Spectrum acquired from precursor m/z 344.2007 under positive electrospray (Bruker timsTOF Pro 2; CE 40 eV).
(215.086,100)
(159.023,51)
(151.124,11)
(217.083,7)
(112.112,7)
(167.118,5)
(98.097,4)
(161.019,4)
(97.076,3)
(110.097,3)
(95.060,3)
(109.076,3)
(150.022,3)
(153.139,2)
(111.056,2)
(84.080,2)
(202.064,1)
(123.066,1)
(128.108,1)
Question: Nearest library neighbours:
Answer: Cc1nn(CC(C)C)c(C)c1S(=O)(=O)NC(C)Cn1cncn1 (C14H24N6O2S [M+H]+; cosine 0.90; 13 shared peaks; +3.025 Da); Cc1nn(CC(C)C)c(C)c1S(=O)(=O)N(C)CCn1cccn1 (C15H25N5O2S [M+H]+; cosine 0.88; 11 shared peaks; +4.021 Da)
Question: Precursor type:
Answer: [M+H]+
Question: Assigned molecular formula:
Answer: C16H29N3O3S
Question: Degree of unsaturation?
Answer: 4
Question: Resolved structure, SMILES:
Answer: O=S(=O)(c1c(C)nn(CC(C)C)c1C)N1CCCC(C(C)O)C1
